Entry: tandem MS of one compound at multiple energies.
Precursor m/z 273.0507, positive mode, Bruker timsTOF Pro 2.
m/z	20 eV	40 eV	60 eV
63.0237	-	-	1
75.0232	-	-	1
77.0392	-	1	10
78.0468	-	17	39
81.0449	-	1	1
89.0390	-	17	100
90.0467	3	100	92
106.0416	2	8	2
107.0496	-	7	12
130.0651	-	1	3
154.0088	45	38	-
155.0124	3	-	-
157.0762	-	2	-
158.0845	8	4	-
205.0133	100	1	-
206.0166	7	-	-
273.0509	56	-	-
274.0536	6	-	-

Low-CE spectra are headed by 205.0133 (C8H7F2O2S+); high-CE spectra are headed by 89.0390 (C7H5+).
adduct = [M+H]+
fragments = 205.0133 C8H7F2O2S+; 90.0467 C7H6+; 89.0390 C7H5+; 78.0468 C6H6+
formula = C11H10F2N2O2S
smiles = O=S(=O)(c1ccc(Cn2cccn2)cc1)C(F)F
